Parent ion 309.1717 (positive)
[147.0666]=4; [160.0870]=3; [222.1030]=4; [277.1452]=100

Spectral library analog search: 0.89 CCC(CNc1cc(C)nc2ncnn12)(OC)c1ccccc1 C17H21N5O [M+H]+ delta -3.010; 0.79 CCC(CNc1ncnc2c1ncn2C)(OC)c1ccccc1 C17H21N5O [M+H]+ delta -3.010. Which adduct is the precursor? [M+H]+. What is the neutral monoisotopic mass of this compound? 308.1637. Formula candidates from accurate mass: C10H22ClFN8 (+1.4 ppm), C18H20N4O (+2.3 ppm), C14H25FO6 (+2.9 ppm), C8H21FN10S (-3.6 ppm); 13 CHNOPSFCl formulas within 5 ppm. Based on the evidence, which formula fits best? C18H20N4O. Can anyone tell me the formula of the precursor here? C18H21N4O+. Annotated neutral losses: CH4O (methanol) to 277.1452. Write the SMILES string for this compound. CCC(CNc1ncnc2cnccc12)(OC)c1ccccc1. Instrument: Orbitrap ID-X. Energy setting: NCE 20%.
